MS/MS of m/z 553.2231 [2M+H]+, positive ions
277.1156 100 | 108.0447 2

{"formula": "C15H14F2N2O", "smiles": "Cc1[nH]ccc1C(=O)N1CCc2c(F)ccc(F)c2C1", "instrument": "Bruker timsTOF Pro 2", "collision_energy": "20 eV", "ccs": "223.8"}
